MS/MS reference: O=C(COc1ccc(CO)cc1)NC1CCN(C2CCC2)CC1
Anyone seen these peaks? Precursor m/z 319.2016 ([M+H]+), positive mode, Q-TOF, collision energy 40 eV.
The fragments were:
small peaks, below 5%: m/z 108.0811 [C7H10N+] 125.0845 [C7H11NO+] 137.0602 [C8H9O2+] 168.1258 [C9H16N2O+] 248.1286 [C14H18NO3+]
mid-size peaks, 5-30%: m/z 82.0656 [C5H8N+] 109.0891 [C7H11N+] 136.1122 [C9H14N+] 319.2026 [C18H27N2O3+]
big peaks, above 30% of base peak: m/z 84.0811 [C5H10N+] 110.0966 [C7H12N+] 138.1280 [C9H16N+]
